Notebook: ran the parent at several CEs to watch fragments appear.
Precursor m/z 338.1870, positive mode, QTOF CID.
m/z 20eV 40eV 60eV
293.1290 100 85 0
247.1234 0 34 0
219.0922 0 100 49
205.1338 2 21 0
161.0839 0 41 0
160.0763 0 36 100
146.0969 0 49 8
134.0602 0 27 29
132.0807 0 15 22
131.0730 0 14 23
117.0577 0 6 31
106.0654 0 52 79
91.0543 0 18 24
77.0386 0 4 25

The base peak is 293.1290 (C18H17N2O2+) when the collision energy is low and 160.0763 (C10H10NO+) when it is high.
{"adduct": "[M+H]+", "formula": "C20H23N3O2", "smiles": "Cc1ccc(C(=O)N(C)C)cc1NC1CCN(c2ccccc2)C1=O"}
